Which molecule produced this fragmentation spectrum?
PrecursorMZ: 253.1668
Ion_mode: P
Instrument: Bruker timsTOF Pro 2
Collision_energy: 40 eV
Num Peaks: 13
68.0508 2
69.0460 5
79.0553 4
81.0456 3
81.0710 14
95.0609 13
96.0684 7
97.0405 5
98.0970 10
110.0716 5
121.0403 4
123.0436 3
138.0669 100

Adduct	[M+H]+
Formula	C12H20N4O2
Smiles	Cc1nn(C)cc1NC(=O)NC1CCCCC1O
